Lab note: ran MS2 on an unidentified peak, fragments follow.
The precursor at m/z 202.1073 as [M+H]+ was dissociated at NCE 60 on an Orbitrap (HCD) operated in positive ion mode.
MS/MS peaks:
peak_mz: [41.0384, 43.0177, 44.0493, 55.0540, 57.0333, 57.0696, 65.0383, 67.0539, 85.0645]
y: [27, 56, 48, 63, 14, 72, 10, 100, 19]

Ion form [M+H]+; neutral M computed as 202.1073 - 1.0073 = 201.1000.
Tolerance 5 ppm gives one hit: C9H15NO4, mass error -0.4 ppm, RDBE 3.
Product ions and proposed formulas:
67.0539 C5H7+, loss of C4H9NO4
57.0696 C4H9+, loss of C5H7NO4; butyl cation
55.0540 C4H7+, loss of C5H9NO4
44.0493 C2H6N+, loss of C7H10O4
43.0177 C2H3O+, loss of C7H13NO3
Best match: CC(NC(=O)C1CCOCC1)C(=O)O [C9H15NO4]
